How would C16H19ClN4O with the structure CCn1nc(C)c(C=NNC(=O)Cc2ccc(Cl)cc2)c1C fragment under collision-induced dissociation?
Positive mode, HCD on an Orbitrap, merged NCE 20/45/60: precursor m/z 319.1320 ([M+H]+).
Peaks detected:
42.034:12[C2H4N+] 70.065:12 122.071:41[C6H8N3+] 125.015:12[C7H6Cl+] 125.107:19[C7H13N2+] 150.102:40[C8H12N3+] 167.129:15[C8H15N4+] 319.132:100[C16H20ClN4O+]
